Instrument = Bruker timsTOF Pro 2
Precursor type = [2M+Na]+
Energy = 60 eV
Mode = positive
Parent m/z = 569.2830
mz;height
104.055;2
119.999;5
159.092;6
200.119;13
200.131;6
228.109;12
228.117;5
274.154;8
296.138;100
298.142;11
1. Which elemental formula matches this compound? C15H19N3O2
2. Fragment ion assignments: 296.138 C15H19N3NaO2+; 200.119 C12H14N3+; 159.092 C10H11N2+
3. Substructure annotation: amide; benzene ring; pyrazole
4. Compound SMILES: CCOCC(=O)Nc1cc(-c2cccc(C)c2C)n[nH]1
